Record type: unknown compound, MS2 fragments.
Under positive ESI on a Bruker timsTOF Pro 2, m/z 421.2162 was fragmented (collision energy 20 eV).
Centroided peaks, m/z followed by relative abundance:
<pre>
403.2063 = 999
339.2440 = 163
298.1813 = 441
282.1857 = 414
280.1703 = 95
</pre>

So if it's [M+H]+, the molecule itself is 421.2162 - 1.0073 = 420.2089 Da.
Formula: C22H32N2O4S, +1.5 ppm, RDBE 8 (one of 112 candidates at 10 ppm).
Candidate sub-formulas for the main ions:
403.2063 C22H31N2O3S+, loss of water (H2O)
298.1813 C19H24NO2+, loss of C3H9NO2S
282.1857 C19H24NO+, loss of C3H9NO3S
280.1703 C19H22NO+, loss of C3H11NO3S
Substructure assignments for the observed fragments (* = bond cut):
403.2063 *C12CC3CC(C1)CC(C(=O)NCc1ccc(CS(=O)(=O)NC(C)C)cc1)(C3)C2
298.1813 *Cc1ccc(CNC(=O)C23CC4CC(CC(O)(C4)C2)C3)cc1
282.1857 *Cc1ccc(CNC(=O)C23CC4CC(CC(*)(C4)C2)C3)cc1
280.1703 *Cc1ccc(CNC(=O)C23CC4CC(CC(*)(C4)C2)C3)cc1
Verdict: CC(C)NS(=O)(=O)Cc1ccc(CNC(=O)C23CC4CC(CC(O)(C4)C2)C3)cc1 (formula C22H32N2O4S).
